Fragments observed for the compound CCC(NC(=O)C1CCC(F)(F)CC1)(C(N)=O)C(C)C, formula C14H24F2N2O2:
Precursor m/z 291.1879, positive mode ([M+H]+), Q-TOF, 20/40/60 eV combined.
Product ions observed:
77.038/5 C6H5+,79.054/7 C6H7+,83.085/3 C6H11+,86.097/11 C5H12N+
99.061/25 C6H8F+,100.113/100 C6H14N+,119.065/5 C6H9F2+,246.168/73 C13H22F2NO+
247.162/3 C12H21F2N2O+,274.156/10
Collision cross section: 166.1
